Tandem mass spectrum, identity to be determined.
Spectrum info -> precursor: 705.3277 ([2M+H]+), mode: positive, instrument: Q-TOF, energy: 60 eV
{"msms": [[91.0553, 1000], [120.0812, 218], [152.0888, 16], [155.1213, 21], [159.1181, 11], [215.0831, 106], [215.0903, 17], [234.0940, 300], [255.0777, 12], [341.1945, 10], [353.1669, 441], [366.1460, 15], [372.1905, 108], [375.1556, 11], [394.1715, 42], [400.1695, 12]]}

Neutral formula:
C18H22F2N2O3
Chemical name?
1-benzyl-4-[4-(difluoromethyl)-4-hydroxypiperidine-1-carbonyl]pyrrolidin-2-one
Top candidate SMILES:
O=C1CC(C(=O)N2CCC(O)(C(F)F)CC2)CN1Cc1ccccc1
